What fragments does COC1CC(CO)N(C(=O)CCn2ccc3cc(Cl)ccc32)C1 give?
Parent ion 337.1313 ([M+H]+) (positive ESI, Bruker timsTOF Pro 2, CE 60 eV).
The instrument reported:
strong (>30%): 128.0499 [C9H6N+] 164.0270 [C9H7ClN+]
medium (5-30%): 80.0500 [C5H6N+] 82.0654 [C5H8N+] 100.0763 [C5H10NO+] 101.0388 [C8H5+] 102.0463 129.0574 [C9H7N+]
weak (<5%): 114.0916 [C6H12NO+]
